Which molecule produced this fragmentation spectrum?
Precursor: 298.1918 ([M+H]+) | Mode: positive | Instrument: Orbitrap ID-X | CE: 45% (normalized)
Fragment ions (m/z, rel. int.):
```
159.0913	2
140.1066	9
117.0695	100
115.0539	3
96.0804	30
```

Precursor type [M+H]+; M(neutral) = 298.1918 - 1.0073 = 297.1845 Da.
How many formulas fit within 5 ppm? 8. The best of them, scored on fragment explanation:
C18H23N3O +1.4 ppm, 100%
C15H24FN3O2 -2.5 ppm, 97%
C8H21F2N9O +2.7 ppm, 100%
C16H28NO2P -4.2 ppm, 97%
C8H24FN9S -4.8 ppm, 94%
Parsimony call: C18H23N3O (+1.4 ppm, RDBE 9) beats C8H21F2N9O, which covers the fragments equally but needs more heteroatom kinds.
Main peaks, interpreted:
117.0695 C9H9+, loss of C9H15N3O
115.0539 C9H7+, loss of C9H17N3O
96.0804 C6H10N+, loss of C12H14N2O
Candidate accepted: c1ccc2c(c1)CCC2c1noc(CCC2CCCNC2)n1, C18H23N3O.
